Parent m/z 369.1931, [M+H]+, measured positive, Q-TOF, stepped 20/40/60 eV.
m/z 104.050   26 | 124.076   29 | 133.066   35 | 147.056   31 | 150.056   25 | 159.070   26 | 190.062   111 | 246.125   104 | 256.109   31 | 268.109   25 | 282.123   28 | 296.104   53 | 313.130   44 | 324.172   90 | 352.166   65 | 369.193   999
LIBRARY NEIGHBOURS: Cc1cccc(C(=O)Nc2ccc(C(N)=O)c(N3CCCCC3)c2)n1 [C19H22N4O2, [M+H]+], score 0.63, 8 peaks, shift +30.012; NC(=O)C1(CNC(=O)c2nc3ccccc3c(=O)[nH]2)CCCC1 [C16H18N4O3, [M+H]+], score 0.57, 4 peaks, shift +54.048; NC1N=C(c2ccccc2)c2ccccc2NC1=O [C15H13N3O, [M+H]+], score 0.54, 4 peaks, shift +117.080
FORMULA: C20H24N4O3
FRAGMENTS: 352.166 C20H22N3O3+; 324.172 C19H22N3O2+; 313.130 C16H17N4O3+; 296.104 C16H14N3O3+; 256.109 C14H14N3O2+; 246.125 C13H16N3O2+; 190.062 C9H8N3O2+; 147.056 C8H7N2O+
SMILES: NC(=O)c1ccc(NC(=O)c2coc(CC3CC3)n2)cc1N1CCCCC1
